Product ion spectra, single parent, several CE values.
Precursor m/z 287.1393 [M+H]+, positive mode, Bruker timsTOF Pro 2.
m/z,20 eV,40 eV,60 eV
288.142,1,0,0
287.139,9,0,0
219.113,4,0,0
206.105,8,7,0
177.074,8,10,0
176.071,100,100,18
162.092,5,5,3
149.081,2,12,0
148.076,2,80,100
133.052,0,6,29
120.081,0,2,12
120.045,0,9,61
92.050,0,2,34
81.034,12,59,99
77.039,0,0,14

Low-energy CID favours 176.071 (C10H10NO2+), whereas high-energy CID favours 148.076 (C9H10NO+).
1. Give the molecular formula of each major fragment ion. 176.071 C10H10NO2+; 148.076 C9H10NO+; 133.052 C8H7NO+; 120.081 C8H10N+; 120.045 C7H6NO+; 92.050 C6H6N+; 81.034 C5H5O+; 77.039 C6H5+
2. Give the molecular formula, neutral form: C16H18N2O3
3. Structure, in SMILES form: CN(Cc1ccco1)C(=O)c1ccc2c(c1)N(C)CCO2
